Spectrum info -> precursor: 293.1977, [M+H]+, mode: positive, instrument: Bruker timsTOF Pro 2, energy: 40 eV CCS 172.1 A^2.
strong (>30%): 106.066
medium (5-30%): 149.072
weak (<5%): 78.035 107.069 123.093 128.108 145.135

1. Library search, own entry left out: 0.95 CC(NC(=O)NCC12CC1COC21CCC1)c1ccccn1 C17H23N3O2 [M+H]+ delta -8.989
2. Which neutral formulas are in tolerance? C8H24N10S (-0.6 ppm), C15H24N4O2 (+1.7 ppm), C14H29ClN2O2 (-4.6 ppm), C8H21FN10O (+7.0 ppm), C12H28N4O2S (-9.8 ppm); 10 CHNOPSFCl formulas within 10 ppm
3. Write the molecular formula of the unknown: C15H24N4O2
4. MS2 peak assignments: 149.072 C8H9N2O+, 145.135 C7H17N2O+, 128.108 C7H14NO+, 123.093 C7H11N2+, 106.066 C7H8N+, 78.035 C5H4N+
5. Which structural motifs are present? amide; urea; pyridine
6. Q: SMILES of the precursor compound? CCC(C)NC(=O)CCNC(=O)NC(C)c1ccccn1
